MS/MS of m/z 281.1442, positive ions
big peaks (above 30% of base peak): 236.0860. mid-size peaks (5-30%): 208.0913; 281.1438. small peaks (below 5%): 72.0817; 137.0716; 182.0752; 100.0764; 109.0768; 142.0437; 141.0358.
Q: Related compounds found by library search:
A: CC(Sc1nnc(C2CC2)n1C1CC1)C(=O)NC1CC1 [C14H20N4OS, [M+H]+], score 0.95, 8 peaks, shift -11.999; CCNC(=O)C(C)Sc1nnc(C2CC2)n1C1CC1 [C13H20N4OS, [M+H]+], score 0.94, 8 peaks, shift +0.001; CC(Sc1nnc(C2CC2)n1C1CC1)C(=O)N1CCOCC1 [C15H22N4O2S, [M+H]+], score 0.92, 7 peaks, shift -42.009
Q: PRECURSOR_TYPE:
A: [M+H]+
Q: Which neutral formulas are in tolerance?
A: C10H21FN4O2S (0.0 ppm), C13H26ClO2P (+3.7 ppm), C13H20N4OS (+4.1 ppm), C12H24O5S (+8.8 ppm); 19 CHNOPSFCl formulas within 10 ppm
Q: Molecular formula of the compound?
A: C13H20N4OS
Q: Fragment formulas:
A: 236.0860 C11H14N3OS+, 208.0913 C10H14N3S+, 72.0817 C4H10N+
Q: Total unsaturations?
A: 6
Q: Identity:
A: 2-[(4,5-dicyclopropyl-4H-1,2,4-triazol-3-yl)sulfanyl]-N,N-dimethylpropanamide
Q: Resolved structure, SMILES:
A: CC(Sc1nnc(C2CC2)n1C1CC1)C(=O)N(C)C
Q: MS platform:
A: Bruker timsTOF Pro 2
Q: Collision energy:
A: 20/40/60 eV combined
